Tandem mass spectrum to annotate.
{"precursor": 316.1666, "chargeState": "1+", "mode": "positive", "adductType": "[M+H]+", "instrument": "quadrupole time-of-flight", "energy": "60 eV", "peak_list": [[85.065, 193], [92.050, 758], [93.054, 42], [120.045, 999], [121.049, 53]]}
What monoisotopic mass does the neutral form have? 315.1583. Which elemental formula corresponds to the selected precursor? C17H22N3O3+. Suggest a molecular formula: C17H21N3O3. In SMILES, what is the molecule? n1c(C(C)C)noc1-c1ccc(NC(=O)C2CCCCO2)cc1. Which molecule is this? N-{4-[3-(propan-2-yl)-1,2,4-oxadiazol-5-yl]phenyl}oxane-2-carboxamide.
